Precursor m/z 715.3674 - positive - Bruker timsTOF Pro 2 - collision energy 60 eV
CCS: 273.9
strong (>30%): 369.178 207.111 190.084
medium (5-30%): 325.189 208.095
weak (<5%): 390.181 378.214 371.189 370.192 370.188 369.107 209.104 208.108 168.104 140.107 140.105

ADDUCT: [2M+Na]+
NEUTRAL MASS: 346.1893
FORMULA: C19H26N2O4
FRAGMENTS: 369.178 C19H26N2NaO4+, 325.189 C18H26N2NaO2+, 208.095 C9H15NNaO3+, 207.111 C9H16N2NaO2+, 190.084 C9H13NNaO2+
GROUPS: carboxylic acid; amide; lactam; benzene ring
SMILES: Cc1cc(C)cc(C(NC(=O)CN2CCCCCCC2=O)C(=O)O)c1
